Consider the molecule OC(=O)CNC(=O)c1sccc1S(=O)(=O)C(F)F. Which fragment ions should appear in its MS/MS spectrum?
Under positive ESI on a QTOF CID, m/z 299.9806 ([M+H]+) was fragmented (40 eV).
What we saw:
81.988 = 47; 86.991 = 111; 102.968 = 48; 109.983 = 345 = C5H2OS+; 130.963 = 100; 174.952 = 999 = C5H3O3S2+; 176.948 = 324; 224.949 = 47 = C6H3F2O3S2+
